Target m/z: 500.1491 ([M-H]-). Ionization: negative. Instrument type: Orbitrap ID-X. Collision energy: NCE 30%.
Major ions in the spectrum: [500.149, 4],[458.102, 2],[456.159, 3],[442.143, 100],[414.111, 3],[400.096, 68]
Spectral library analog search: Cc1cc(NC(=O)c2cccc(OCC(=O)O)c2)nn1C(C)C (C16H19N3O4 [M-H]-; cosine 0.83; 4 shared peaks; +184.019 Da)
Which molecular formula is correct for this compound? C24H27N3O7S
Top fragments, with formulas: 442.143 C22H24N3O5S-; 400.096 C19H18N3O5S-
Functional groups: carboxylic acid, aniline nitrogen, sulfonamide, benzene ring, piperazine
Output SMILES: CC(C)Oc1ccc(S(=O)(=O)N2CCN(c3ccc(-c4ncco4)c(OCC(=O)O)c3)CC2)cc1
Can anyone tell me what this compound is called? Asapiprant
